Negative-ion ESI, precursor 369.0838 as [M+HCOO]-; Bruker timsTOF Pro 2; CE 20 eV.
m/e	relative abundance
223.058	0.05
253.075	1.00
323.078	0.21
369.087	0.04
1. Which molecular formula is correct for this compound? C13H16ClF3N2O2
2. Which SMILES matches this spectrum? Cn1cc(Cl)cc1C(=O)N1CCCCC1C(O)C(F)(F)F
